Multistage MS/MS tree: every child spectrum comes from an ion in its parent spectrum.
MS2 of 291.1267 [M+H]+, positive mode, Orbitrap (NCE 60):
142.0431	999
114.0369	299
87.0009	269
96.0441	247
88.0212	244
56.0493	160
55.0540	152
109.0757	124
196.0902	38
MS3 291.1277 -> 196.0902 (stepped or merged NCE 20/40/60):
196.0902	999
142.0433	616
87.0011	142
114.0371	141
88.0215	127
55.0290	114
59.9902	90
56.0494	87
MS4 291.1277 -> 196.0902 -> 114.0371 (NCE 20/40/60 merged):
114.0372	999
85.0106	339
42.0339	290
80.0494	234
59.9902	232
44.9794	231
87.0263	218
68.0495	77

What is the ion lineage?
C14H19N4OS+ -(C5H5NO)-> C9H14N3S+
- What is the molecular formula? C14H18N4OS
- Structure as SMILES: CCc1nsc(N2CCC(Oc3ccccn3)CC2)n1
